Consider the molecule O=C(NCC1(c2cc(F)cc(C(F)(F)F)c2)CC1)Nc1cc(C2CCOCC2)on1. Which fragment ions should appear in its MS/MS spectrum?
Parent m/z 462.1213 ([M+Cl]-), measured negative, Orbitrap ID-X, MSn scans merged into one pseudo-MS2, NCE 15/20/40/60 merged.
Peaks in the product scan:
>30%: m/z 167.0820 [C8H11N2O2-]	426.1459 [C20H20F4N3O3-]	462.1243
5-30%: m/z 152.0713 [C8H10NO2-]	209.0803
